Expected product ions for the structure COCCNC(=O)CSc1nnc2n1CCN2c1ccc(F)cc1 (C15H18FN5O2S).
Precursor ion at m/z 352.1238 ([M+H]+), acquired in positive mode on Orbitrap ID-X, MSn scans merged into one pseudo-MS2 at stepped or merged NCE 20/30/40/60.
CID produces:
strong (>30%): 277.055 207.039 166.012 352.124
medium (5-30%): 179.007 44.979 180.028 139.001 123.035 116.016 205.088 136.056
weak (<5%): 149.051 86.006 113.040 249.060 59.049 122.040 236.053 174.059
